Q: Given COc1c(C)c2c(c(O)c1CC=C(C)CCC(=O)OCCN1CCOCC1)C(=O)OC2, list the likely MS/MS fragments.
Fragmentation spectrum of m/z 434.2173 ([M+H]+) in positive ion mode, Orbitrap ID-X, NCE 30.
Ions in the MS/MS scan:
mz,intensity,formula
434.2189,2,C23H32NO7+
285.1127,7,C17H17O4+
207.0653,4,C11H11O4+
195.0652,4,C10H11O4+
132.1016,4,C6H14NO2+
114.0910,100,C6H12NO+
